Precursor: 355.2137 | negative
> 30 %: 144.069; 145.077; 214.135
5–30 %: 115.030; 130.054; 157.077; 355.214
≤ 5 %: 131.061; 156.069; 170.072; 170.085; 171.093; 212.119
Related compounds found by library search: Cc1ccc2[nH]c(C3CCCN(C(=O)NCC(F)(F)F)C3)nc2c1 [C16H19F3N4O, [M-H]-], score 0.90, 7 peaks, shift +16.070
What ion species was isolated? [M-H]-
Mass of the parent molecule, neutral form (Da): 356.2212
Give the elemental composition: C20H28N4O2
Top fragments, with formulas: 214.135 C13H16N3-, 157.077 C10H9N2-, 145.077 C9H9N2-, 144.069 C9H8N2-, 115.030 C7H3N2-
Functional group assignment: amide, benzene ring, piperidine, imidazole
Common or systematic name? N-ethyl-5-[3-(5-methyl-1H-1,3-benzodiazol-2-yl)piperidin-1-yl]-5-oxopentanamide
In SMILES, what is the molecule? CCNC(=O)CCCC(=O)N1CCCC(c2nc3ccc(C)cc3[nH]2)C1
MS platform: Orbitrap ID-X, MSn scans merged into one pseudo-MS2
Energy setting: NCE 20/30/40/60 merged
